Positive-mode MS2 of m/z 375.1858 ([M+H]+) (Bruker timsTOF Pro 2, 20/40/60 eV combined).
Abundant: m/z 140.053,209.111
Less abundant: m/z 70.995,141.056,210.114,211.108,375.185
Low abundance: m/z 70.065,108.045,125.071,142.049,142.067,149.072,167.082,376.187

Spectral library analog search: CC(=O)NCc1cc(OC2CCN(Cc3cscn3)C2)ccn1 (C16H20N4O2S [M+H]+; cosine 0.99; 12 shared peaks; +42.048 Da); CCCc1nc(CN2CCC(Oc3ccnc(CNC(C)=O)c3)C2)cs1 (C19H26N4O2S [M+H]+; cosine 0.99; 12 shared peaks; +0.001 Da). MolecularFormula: C19H26N4O2S. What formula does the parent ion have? C19H27N4O2S+. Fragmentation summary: 209.111 C11H17N2S+; 167.082 C8H11N2O2+; 140.053 C7H10NS+. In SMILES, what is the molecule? C1C(Oc2ccnc(CNC(C)=O)c2)CCN1Cc1csc(C(C)C)n1.
